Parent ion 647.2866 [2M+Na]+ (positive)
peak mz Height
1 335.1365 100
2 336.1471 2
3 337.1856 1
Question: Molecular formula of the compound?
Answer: C18H20N2O3
Question: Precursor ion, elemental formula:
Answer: C36H40N4NaO6+
Question: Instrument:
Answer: Bruker timsTOF Pro 2
Question: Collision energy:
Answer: 40 eV
Question: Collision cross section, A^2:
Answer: 252.6
